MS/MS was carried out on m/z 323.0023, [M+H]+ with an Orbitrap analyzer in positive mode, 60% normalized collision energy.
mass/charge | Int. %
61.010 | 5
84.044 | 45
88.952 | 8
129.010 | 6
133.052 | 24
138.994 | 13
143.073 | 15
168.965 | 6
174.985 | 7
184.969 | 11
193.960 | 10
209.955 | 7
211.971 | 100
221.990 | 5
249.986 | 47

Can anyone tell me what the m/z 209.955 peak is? C8H5BrNO+
Based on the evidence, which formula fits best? C13H11BrN2O3
Translate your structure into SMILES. O=C1CCC(N2Cc3c(Br)cccc3C2=O)C(=O)N1
